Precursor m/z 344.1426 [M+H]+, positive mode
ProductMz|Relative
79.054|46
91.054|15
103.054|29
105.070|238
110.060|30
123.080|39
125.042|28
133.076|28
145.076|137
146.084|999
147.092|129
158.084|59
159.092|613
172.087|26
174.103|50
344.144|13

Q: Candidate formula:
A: C18H21N3O2S
Q: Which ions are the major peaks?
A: 174.103 C10H12N3+, 159.092 C10H11N2+, 158.084 C10H10N2+, 147.092 C9H11N2+, 146.084 C9H10N2+, 145.076 C9H9N2+, 105.070 C8H9+
Q: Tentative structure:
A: Cc1ccc(S(=O)(=O)NCCc2cn3cccc(C)c3n2)c(C)c1
Q: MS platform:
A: Orbitrap ID-X
Q: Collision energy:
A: 60% (normalized)
